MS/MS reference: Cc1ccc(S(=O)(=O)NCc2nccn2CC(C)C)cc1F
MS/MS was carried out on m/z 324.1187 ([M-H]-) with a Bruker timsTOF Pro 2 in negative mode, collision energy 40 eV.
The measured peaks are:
173.0085 100
109.0455 42
324.1207 35
188.0197 35
96.0561 11
188.0154 9
199.0750 5
